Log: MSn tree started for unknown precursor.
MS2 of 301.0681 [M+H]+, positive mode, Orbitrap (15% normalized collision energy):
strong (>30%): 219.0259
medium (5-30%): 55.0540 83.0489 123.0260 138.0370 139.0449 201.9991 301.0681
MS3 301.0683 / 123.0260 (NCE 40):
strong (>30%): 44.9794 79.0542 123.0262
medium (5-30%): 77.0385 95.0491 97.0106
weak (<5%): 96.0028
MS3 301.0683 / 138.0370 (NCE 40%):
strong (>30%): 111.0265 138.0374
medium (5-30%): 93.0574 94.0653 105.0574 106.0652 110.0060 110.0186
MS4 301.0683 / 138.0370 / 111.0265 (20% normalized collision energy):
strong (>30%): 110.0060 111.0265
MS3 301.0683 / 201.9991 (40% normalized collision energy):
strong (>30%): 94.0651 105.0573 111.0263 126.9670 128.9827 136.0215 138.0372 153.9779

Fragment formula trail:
C12H17N2O3S2+, minus C5H10N2O3S gives C7H7S+
C12H17N2O3S2+, minus C5H9NO3S gives C7H8NS+, minus CHN gives C6H7S+
C12H17N2O3S2+, minus C5H9NO gives C7H8NO2S2+
Q: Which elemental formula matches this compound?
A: C12H16N2O3S2
Q: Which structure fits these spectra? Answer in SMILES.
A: C1(CC(=O)NS(=O)(=O)N2CCc3sccc3C2)CC1
